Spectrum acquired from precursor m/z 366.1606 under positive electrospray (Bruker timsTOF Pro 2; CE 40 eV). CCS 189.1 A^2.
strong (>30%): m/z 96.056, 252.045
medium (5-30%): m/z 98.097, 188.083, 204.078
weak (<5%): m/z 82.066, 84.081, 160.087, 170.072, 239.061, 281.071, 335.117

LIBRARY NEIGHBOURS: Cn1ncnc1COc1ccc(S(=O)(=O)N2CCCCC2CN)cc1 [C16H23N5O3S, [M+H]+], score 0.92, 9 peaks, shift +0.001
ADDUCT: [M+H]+
CANDIDATE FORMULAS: C16H23N5O3S (+3.2 ppm), C15H25ClFN3O4 (+4.3 ppm), C11H21F2N9OS (-6.7 ppm); 70 CHNOPSFCl formulas within 10 ppm
FORMULA: C16H23N5O3S
SMILES: CNCC1CCCN1S(=O)(=O)c1ccc(OCc2ncnn2C)cc1
NAME: methyl[(1-{4-[(1-methyl-1H-1,2,4-triazol-5-yl)methoxy]benzenesulfonyl}pyrrolidin-2-yl)methyl]amine
